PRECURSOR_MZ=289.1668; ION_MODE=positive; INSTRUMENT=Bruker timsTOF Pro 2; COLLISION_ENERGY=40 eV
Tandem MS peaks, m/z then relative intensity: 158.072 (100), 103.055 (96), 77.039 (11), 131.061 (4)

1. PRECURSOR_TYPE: [M+H]+
2. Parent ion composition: C15H21N4O2+
3. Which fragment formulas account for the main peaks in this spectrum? 158.072 C9H8N3+; 77.039 C6H5+
4. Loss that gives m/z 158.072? C6H13NO2
5. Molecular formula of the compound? C15H20N4O2
6. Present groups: alcohol, methoxy, tertiary amine, benzene ring, pyrrolidine
7. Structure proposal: COC1CC(CO)N(Cc2cnn(-c3ccccc3)n2)C1
8. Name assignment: [(2S,4S)-4-methoxy-1-[(2-phenyl-2H-1,2,3-triazol-4-yl)methyl]pyrrolidin-2-yl]methanol
